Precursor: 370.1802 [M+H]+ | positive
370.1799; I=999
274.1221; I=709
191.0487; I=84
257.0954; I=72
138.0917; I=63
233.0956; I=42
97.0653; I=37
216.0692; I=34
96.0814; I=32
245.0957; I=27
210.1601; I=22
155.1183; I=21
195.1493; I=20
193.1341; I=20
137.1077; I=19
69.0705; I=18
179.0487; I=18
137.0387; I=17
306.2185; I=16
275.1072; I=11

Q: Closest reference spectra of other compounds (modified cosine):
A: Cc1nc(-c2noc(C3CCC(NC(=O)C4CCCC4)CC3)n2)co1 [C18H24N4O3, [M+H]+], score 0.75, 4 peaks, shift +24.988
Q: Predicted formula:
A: C17H27N3O4S
Q: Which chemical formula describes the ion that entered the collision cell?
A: C17H28N3O4S+
Q: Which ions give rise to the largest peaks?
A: 274.1221 C11H20N3O3S+; 257.0954 C11H17N2O3S+; 233.0956 C9H17N2O3S+; 191.0487 C6H11N2O3S+; 138.0917 C8H12NO+
Q: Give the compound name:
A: 1-cyclopentanecarbonyl-N-{6-oxo-5-azaspiro[3.5]nonan-9-yl}azetidine-3-sulfonamide
Q: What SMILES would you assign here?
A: C1CCC12NC(=O)CCC2NS(=O)(=O)C1CN(C(=O)C2CCCC2)C1
Q: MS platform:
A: Bruker timsTOF Pro 2
Q: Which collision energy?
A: 20 eV
Q: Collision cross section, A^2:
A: 180.8
